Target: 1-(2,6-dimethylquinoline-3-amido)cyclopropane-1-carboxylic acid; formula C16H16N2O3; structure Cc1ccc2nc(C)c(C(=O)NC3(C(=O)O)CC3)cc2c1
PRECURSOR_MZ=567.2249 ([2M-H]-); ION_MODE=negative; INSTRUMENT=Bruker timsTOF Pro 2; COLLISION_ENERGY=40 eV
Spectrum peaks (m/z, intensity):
283.1091   1000 = C16H15N2O3-,
239.1189   277 = C15H15N2O-,
210.0801   206 = C13H10N2O-,
156.0819   87 = C11H10N-
